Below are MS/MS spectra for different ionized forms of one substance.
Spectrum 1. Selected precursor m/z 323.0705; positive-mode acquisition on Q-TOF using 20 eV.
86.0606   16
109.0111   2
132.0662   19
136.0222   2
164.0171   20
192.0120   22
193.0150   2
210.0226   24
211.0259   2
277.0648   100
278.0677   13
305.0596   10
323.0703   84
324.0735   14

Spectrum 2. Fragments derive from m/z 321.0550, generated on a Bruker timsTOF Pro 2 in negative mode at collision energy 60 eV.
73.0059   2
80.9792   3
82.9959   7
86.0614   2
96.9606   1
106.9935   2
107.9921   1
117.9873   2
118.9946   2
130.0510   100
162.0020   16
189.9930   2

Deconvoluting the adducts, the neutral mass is 322.0632 from 323.0705 as [M+H]+; 322.0623 from 321.0550 as [M-H]-.
{"formula": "C14H14N2O5S", "fragments": "from the [M-H]- precursor, 162.0020 C8H4NOS-, 130.0510 C5H8NO3-, 82.9959 C4H3S-", "smiles": "O=C(O)C1COCCN1C(=O)Cc1coc(-c2cccs2)n1"}
